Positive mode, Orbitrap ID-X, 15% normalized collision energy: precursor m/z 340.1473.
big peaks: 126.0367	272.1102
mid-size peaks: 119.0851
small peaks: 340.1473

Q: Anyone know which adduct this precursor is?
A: [M+H]+
Q: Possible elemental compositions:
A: C9H19F2N9OS (-0.3 ppm), C11H25N5O3S2 (+0.4 ppm), C19H21N3OS (-1.5 ppm); 25 CHNOPSFCl formulas within 5 ppm
Q: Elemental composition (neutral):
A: C19H21N3OS
Q: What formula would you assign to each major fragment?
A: 272.1102 C16H18NOS+; 126.0367 C6H8NS+; 119.0851 C9H11+
Q: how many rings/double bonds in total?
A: 11
Q: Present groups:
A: amide, benzene ring, thiophene, pyrazole
Q: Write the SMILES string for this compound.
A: CCC(C(=O)NCC(c1ccsc1)n1cccn1)c1ccccc1
